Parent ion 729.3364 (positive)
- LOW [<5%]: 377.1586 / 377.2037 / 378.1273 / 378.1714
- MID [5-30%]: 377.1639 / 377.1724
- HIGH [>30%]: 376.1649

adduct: [2M+Na]+
neutral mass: 353.1739
formula: C20H23N3O3
rdbe: 11
instrument: Bruker timsTOF Pro 2
collision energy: 20 eV
ccs: 256.8
